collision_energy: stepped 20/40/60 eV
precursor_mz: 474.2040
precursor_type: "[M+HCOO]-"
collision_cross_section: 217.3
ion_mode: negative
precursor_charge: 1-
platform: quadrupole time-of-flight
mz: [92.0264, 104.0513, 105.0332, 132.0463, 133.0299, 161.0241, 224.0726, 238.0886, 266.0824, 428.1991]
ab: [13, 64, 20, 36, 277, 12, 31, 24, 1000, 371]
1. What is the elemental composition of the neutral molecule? C26H27N3O3
2. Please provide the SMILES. O=C(NCc1ccccc1)c1cccc(OCC(=O)N2CCN(c3ccccc3)CC2)c1
